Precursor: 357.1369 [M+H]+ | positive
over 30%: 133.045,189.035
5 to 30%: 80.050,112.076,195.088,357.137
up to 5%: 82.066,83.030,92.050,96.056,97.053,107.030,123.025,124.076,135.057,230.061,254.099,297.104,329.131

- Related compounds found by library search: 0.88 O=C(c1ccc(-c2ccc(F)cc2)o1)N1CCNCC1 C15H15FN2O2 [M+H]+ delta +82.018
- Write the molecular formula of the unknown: C18H17FN4O3
- Precursor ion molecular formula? C18H18FN4O3+
- Major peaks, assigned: 189.035 C11H6FO2+; 133.045 C9H6F+; 112.076 C6H10NO+
- Structure, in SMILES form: COC1CN(C(=O)c2ccc(-c3ccccc3F)o2)CC1c1c[nH]nn1
- Which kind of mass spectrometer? Bruker timsTOF Pro 2
- Collision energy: 20/40/60 eV combined
- Collision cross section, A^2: 185.1
